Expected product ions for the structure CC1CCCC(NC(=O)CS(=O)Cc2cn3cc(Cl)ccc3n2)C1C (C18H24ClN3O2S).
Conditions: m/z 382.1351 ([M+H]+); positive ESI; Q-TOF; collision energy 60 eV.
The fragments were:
111.996:5 113.003:7 131.061:3[C8H7N2+] 139.007:23 165.023:64[C8H6ClN2+] 166.030:100 167.030:8
Ion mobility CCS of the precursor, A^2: 193.7
